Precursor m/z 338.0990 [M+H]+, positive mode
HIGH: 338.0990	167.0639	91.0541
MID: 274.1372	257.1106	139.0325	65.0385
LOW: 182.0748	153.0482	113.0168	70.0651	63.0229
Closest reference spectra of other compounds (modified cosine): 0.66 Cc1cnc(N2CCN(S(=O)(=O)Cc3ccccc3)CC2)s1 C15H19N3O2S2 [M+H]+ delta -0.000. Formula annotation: C15H19N3O2S2. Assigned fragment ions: 167.0639 C8H11N2S+, 91.0541 C7H7+, 65.0385 C5H5+. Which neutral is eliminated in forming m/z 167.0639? C7H9NO2S. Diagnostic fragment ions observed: 91.0541 = benzyl/tropylium, 70.0651 = pyrrolinium (proline/pyrrolidine immonium). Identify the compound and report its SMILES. c1cccc(CS(=O)(=O)NCC2CCCN2c2nccs2)c1. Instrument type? Orbitrap ID-X, MSn scans merged into one pseudo-MS2. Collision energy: stepped or merged NCE 20/30/40/60.
